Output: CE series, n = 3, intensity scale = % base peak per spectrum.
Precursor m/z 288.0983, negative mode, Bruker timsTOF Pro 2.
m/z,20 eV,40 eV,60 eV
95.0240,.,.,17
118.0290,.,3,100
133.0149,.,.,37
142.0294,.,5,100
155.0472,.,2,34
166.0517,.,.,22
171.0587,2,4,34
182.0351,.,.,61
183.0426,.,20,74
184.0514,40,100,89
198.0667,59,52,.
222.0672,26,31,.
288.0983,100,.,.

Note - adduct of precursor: [M-H]-. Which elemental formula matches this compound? C14H15N3O4. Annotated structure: OCC(O)(CO)CNc1ncnc2c1oc1ccccc12.
